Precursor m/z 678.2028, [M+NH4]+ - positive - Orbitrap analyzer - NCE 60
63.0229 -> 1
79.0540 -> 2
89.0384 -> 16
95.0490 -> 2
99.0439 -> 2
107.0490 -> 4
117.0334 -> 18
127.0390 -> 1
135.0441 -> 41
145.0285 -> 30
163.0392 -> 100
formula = C31H32O16
precursor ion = C31H36NO16+
class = Carboxylic acids and derivatives / Pentacarboxylic acids and derivatives
groups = carboxylic acid, ester, phenol, alcohol, benzene ring
smiles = CC(O)(CC(=O)O)CC(=O)OC1C(OC(=O)C=Cc2ccc(O)c(O)c2)CC(O)(C(=O)O)CC1OC(=O)C=Cc1ccc(O)c(O)c1
name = 4-O-(4-Carboxy-3-hydroxy-3-methylbutanoyl)-3,5-di-O-caffeoylquinic acid
